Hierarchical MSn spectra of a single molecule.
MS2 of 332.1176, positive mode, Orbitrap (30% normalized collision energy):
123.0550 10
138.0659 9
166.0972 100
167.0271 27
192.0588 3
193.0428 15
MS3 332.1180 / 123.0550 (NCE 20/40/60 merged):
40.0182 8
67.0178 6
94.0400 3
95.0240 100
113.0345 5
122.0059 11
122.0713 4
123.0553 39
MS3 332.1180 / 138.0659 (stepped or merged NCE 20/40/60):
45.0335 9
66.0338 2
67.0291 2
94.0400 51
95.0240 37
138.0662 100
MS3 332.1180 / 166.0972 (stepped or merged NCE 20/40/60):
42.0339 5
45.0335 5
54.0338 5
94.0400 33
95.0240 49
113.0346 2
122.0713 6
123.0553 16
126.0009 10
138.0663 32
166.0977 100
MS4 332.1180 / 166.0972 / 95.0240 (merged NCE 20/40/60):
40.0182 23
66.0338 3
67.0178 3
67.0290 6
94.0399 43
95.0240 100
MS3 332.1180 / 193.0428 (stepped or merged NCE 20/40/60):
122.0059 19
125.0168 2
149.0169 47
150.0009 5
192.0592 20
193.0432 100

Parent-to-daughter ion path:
C15H18N5O2S+, minus C9H11N3OS gives C6H7N2O+
C15H18N5O2S+, minus C9H10N2OS gives C6H8N3O+
C15H18N5O2S+, minus C7H6N2OS gives C8H12N3O+, minus C4H9N gives C4H3N2O+
C15H18N5O2S+, minus C6H9N3O gives C9H9N2OS+
- Which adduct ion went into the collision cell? [M+H]+
- What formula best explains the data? C15H17N5O2S
- SMILES: C(CNC(=O)c1ccnn1CC)n1c(C)nc2sccc2c1=O
